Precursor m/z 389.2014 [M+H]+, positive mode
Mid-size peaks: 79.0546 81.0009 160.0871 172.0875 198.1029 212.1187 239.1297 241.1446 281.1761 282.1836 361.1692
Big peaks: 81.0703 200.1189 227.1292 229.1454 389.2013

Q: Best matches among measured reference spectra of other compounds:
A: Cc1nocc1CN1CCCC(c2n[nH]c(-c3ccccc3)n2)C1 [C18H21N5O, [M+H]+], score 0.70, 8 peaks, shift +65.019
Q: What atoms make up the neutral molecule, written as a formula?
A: C20H28N4O2S
Q: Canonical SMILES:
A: C1C(c2n[nH]c(-c3ccccc3)n2)CCCN1CC1(CS(C)(=O)=O)CCC1
Q: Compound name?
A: 1-{[1-(methanesulfonylmethyl)cyclobutyl]methyl}-3-(5-phenyl-1H-1,2,4-triazol-3-yl)piperidine
Q: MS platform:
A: Bruker timsTOF Pro 2
Q: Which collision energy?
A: 40 eV
Q: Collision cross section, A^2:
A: 185.8
